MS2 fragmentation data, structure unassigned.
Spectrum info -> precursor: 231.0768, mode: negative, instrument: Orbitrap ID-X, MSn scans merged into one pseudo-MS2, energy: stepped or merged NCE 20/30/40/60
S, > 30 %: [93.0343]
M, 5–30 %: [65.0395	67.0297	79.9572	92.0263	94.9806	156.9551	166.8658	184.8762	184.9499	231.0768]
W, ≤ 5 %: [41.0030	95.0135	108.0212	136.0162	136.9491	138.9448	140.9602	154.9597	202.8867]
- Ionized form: [M-H]-
- Deduce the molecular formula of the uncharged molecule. C12H12N2O3
- Which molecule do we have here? Dazoxiben
- SMILES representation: O=C(O)c1ccc(OCCn2ccnc2)cc1
